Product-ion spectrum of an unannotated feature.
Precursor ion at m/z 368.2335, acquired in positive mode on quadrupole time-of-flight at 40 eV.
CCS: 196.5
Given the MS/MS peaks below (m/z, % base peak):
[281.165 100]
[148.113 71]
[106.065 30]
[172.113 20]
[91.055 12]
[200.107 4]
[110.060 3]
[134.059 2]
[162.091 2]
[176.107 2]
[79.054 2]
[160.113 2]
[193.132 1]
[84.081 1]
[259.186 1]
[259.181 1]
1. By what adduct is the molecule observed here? [M+H]+
2. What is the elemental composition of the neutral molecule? C22H29N3O2
3. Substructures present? amide; tertiary amine; benzene ring; pyridine; piperidine
4. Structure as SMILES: C(C)(C)NC(=O)C(c1ccccc1)N1CCC(Oc2ccncc2C)CC1
